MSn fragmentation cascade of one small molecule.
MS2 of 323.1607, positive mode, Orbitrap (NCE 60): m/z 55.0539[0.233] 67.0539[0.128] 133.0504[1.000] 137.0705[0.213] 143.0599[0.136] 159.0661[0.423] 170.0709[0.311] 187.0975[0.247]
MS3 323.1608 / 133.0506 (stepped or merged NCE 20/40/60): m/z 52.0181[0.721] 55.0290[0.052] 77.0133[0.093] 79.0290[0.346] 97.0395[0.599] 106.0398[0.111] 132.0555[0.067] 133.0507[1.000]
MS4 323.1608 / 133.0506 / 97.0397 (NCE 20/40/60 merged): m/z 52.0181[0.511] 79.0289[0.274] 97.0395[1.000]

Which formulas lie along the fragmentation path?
C17H19N6O+, minus C11H14N2O gives C6H5N4+
Precursor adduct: [M+H]+. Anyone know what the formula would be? C17H18N6O. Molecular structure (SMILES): N#Cc1nccnc1N1CCC(COc2ccc(C3CC3)nn2)C1.
